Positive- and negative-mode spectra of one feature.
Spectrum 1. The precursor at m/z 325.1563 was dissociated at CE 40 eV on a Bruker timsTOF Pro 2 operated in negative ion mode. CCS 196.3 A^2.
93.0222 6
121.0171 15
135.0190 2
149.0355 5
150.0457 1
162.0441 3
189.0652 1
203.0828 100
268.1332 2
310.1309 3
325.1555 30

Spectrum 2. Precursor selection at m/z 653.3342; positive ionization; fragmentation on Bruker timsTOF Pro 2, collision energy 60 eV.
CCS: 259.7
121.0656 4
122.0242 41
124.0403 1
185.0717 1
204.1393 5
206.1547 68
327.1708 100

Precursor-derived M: 326.1636 from 325.1563 as [M-H]-, 326.1635 from 653.3342 as [2M+H]+.
1. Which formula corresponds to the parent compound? C19H22N2O3
2. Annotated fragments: from the [2M+H]+ precursor, 327.1708 C19H23N2O3+, 206.1547 C13H20NO+, 204.1393 C13H18NO+, 122.0242 C6H4NO2+, 121.0656 C8H9O+
3. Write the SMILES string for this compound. COc1ccc(CC2CCN(C(=O)c3ccc(O)nc3)CC2)cc1
4. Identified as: 5-{4-[(4-methoxyphenyl)methyl]piperidine-1-carbonyl}pyridin-2-ol
